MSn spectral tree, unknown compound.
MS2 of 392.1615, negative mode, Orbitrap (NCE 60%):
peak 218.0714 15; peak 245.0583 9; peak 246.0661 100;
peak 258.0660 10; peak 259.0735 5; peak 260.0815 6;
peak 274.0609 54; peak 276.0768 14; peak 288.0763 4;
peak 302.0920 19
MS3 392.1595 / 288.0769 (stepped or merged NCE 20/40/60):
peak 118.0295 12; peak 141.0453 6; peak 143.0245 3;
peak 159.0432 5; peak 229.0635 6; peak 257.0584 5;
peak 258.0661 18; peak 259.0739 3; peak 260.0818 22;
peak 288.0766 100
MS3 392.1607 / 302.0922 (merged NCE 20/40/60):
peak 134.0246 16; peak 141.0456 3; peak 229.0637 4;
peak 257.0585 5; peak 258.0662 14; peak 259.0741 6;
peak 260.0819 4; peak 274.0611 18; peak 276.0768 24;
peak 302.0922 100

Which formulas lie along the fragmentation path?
C22H22N3O4-, minus C5H12O2 gives C17H10N3O2-
C22H22N3O4-, minus C4H10O2 gives C18H12N3O2-
Question: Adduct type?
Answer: [M-H]-
Question: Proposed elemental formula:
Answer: C22H23N3O4
Question: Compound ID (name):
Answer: Erlotinib
Question: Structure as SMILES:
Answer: O(C)CCOc1cc2ncnc(Nc3cccc(C#C)c3)c2cc1OCCOC
